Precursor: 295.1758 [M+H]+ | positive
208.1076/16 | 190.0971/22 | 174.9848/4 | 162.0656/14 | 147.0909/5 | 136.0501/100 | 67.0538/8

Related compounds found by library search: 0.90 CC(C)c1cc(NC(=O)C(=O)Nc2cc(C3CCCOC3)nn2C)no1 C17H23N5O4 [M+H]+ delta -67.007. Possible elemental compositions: C14H30O2S2 (-0.7 ppm), C8H23N8O2P (+1.2 ppm), C14H22N4O3 (-2.3 ppm), C13H26O7 (+2.3 ppm), C14H25ClF2N2 (+3.7 ppm); 7 CHNOPSFCl formulas within 5 ppm. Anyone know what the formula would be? C14H22N4O3. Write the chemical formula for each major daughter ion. 208.1076 C10H14N3O2+; 190.0971 C10H12N3O+; 162.0656 C8H8N3O+; 136.0501 C6H6N3O+; 67.0538 C5H7+. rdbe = 6. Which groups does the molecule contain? urea, pyrazole. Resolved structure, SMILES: N(C(=O)N1CCCCO1)c1cc(C2CCCOC2)nn1C. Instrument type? Orbitrap ID-X. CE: 60% (normalized).
